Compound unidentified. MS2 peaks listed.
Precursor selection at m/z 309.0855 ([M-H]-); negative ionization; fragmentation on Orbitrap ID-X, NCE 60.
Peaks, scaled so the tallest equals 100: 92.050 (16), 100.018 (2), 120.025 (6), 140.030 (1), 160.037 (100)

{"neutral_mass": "310.0929", "formula": "C15H13F3N2O2", "smiles": "O=C(Nc1cccc(C(F)(F)F)c1)OCCc1ccccn1"}
